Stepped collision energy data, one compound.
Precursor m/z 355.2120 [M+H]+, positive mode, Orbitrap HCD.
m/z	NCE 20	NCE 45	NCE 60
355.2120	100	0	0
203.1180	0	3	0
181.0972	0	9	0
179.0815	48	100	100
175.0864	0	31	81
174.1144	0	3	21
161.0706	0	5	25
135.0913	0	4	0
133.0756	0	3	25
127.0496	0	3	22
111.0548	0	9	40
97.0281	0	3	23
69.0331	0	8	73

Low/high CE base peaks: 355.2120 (C20H27N4O2+) / 179.0815 (C9H11N2O2+).
formula: C20H26N4O2
smiles: Cn1ccnc1C1OCCC1C(=O)N1CCCN(c2ccccc2)CC1
